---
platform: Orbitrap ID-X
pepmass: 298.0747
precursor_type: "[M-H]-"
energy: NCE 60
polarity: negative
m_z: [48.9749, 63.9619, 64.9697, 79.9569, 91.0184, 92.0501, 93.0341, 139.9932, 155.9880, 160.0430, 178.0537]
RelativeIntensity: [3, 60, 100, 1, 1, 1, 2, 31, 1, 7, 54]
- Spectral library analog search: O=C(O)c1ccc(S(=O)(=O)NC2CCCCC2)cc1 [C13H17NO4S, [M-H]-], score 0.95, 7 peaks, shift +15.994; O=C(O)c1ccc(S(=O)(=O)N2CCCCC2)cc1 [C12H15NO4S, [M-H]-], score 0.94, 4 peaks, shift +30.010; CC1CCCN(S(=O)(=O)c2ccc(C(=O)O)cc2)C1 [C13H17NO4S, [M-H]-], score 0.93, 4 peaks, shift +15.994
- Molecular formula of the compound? C13H17NO5S
- Proposed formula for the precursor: C13H16NO5S-
- Which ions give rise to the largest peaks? 178.0537 C6H12NO3S-, 64.9697 HO2S-, 63.9619 O2S-
- SMILES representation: c1cc(C(=O)O)ccc1S(=O)(=O)NCC1CCOCC1
